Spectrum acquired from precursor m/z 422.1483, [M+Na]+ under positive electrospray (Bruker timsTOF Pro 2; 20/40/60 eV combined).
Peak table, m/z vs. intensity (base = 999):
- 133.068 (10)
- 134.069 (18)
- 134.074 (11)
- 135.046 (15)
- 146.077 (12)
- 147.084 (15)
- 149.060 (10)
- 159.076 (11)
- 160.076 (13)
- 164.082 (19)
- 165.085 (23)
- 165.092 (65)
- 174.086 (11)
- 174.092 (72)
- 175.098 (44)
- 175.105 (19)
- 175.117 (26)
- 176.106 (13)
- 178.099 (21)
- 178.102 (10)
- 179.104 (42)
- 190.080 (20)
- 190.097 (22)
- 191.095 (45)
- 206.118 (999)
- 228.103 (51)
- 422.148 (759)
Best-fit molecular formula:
C21H22FN3O4
2D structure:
COc1cc2c(cc1OC)CN(Cc1nc(COc3ccc(F)cc3)no1)CC2
Record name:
2-({3-[(4-fluorophenoxy)methyl]-1,2,4-oxadiazol-5-yl}methyl)-6,7-dimethoxy-1,2,3,4-tetrahydroisoquinoline
